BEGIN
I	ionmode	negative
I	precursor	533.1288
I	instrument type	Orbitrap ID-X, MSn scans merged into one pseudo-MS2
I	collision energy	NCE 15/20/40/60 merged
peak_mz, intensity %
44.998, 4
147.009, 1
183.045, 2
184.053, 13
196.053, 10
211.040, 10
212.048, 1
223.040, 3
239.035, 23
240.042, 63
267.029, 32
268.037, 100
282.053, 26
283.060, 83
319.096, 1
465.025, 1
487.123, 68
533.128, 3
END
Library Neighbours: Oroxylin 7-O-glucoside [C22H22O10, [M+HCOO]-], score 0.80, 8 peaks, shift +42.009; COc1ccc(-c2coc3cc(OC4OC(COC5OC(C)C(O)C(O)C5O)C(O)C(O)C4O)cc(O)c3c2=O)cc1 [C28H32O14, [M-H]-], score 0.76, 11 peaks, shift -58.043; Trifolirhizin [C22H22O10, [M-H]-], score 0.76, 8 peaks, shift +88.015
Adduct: [M+HCOO]-
Formula: C24H24O11
Fragments: 487.123 C24H23O11-; 283.060 C16H11O5-; 268.037 C15H8O5-
Neutral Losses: CH2O2 (formic acid from the adduct) to 487.123
Rdbe: 13
Class: Isoflavonoids / Isoflavonoid O-glycosides
Np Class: Shikimates and Phenylpropanoids / Isoflavonoids / Isoflavones
Groups: ester; phenol; alcohol; methoxy; glycoside; benzene ring
Smiles: COc1cc2c(=O)c(-c3ccc(O)cc3)coc2cc1OC1OC(COC(C)=O)C(O)C(O)C1O
Name: 6''-O-ACETYLGLYCITIN
Main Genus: Glycine
